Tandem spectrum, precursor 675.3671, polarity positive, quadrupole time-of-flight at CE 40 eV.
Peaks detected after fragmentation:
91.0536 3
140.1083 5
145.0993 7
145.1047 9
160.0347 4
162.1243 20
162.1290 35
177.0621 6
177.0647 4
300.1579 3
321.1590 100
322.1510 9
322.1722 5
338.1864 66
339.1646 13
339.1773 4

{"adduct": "[2M+H]+", "neutral_mass": "337.1790", "formula": "C20H23N3O2", "precursor_ion": "C40H47N6O4+", "fragments": "338.1864 C20H24N3O2+; 321.1590 C20H21N2O2+; 177.0647 C9H9N2O2+; 162.1290 C11H16N+; 145.0993 C11H13+", "diagnostic_ions": "91.0536 = benzyl/tropylium", "name": "3-[({[(1-phenylcyclobutyl)methyl]carbamoyl}amino)methyl]benzamide", "smiles": "NC(=O)c1cccc(CNC(=O)NCC2(c3ccccc3)CCC2)c1"}
